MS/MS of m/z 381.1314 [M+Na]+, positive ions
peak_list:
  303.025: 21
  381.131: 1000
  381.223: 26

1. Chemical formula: C20H22O6
2. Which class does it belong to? Linear 1,3-diarylpropanoids
3. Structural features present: ketone; methoxy; benzene ring
4. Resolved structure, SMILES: COc1cc(OC)c(C(=O)C=Cc2ccc(OC)c(OC)c2)c(OC)c1
5. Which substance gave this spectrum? 3,4,2',4',6'-PENTAMETHOXYCHALCONE
6. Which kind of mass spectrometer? Orbitrap ID-X
7. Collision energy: 20% (normalized)
